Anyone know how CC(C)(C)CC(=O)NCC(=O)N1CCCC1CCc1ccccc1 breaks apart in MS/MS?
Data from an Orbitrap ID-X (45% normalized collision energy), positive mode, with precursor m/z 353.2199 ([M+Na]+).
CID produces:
mass;INTENSITY
213.1145;100
162.0922;73
190.0875;41
123.0557;27
353.2224;27
95.0606;25
